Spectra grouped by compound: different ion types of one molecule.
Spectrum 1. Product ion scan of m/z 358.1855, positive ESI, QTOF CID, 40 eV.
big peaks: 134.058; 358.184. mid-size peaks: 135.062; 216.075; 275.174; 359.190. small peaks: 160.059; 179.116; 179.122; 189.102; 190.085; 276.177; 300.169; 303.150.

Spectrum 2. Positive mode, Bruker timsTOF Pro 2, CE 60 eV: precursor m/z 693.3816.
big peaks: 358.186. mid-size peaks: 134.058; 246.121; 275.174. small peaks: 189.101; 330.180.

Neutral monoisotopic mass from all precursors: 335.1963 from 358.1855 as [M+Na]+, 335.1962 from 693.3816 as [2M+Na]+.
Elemental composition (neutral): C16H25N5O3
Which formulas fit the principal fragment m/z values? from the [M+Na]+ precursor, 216.075 C9H11N3NaO2+; 134.058 C6H9NNaO+
Propose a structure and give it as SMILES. CCC1(CC)CNC(=O)C1NC(=O)c1cn(C2CCOCC2)nn1
